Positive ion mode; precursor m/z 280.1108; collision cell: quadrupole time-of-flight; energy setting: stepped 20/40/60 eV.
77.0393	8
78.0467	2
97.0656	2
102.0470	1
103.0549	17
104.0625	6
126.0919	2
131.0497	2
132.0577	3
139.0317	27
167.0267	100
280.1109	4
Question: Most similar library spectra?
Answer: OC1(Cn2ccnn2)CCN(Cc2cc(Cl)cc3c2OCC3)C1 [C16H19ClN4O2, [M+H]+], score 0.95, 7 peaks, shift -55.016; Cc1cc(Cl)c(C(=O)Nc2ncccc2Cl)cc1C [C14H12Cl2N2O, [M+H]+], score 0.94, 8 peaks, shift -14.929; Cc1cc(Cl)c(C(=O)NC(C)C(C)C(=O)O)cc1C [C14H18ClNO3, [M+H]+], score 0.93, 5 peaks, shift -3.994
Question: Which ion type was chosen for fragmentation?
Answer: [M+H]+
Question: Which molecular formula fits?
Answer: C15H18ClNO2
Question: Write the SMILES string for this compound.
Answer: O=C(CC1CCC1)NCc1cc(Cl)cc2c1OCC2
